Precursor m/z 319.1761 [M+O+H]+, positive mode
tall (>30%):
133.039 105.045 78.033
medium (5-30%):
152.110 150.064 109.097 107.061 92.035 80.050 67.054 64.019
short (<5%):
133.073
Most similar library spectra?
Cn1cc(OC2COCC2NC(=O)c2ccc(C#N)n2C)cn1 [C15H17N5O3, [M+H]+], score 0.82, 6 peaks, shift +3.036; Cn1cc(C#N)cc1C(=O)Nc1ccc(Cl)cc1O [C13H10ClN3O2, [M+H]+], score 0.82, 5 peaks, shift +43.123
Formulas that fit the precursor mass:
C16H22N4O2 (-1.2 ppm), C8H24ClFN8O (-2.2 ppm), C15H26O6 (+3.2 ppm), C14H27N2O3P (-6.7 ppm); 18 CHNOPSFCl formulas within 10 ppm
Write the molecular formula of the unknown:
C16H22N4O2
Can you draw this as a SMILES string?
Cn1c(C#N)ccc1C(=O)NC1CCCC1N1CCC(O)C1
Instrument:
Bruker timsTOF Pro 2
Energy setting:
60 eV
CCS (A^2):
179.7
